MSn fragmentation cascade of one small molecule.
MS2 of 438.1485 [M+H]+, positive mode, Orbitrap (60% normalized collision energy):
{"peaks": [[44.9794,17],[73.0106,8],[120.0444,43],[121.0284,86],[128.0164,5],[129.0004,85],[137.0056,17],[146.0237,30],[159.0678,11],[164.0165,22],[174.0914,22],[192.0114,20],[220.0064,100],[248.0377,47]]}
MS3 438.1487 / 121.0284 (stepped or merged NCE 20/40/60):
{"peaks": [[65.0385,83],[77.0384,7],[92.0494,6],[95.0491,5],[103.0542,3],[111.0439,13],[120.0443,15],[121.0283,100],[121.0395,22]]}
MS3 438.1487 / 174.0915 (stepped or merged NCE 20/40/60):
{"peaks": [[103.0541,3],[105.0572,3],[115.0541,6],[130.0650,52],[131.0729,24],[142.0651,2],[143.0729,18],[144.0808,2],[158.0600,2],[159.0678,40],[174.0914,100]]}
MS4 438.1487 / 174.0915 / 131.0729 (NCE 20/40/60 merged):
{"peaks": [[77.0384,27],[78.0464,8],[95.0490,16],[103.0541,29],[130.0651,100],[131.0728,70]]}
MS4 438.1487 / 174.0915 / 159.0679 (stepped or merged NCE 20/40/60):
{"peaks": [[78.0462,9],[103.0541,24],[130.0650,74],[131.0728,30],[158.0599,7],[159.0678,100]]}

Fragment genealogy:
C23H24N3O4S+, minus C12H12N2O3S gives C11H12NO+, minus C2H3O gives C9H9N+
C23H24N3O4S+, minus C12H12N2O3S gives C11H12NO+, minus CH3 gives C10H9NO+
1. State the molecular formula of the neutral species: C23H23N3O4S
2. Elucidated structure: COc1ccc2[nH]cc(CCNC(=O)c3ccc(NC(=O)C4=CSCCO4)cc3)c2c1
3. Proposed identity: N-(4-{[2-(5-METHOXY-1H-INDOL-3-YL)ETHYL]CARBAMOYL}PHENYL)-5,6-DIHYDRO-1,4-OXATHIINE-2-CARBOXAMIDE
